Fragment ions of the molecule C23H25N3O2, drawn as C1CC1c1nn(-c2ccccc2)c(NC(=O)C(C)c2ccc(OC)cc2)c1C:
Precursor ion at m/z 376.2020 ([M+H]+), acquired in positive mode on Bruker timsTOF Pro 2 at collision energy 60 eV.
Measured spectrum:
| m/z | rel. int. |
|---|---|
| 77.039 | 34 |
| 79.054 | 31 |
| 103.054 | 41 |
| 105.070 | 78 |
| 130.066 | 29 |
| 132.069 | 32 |
| 135.081 | 100 |
| 214.134 | 20 |
CCS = 192.7
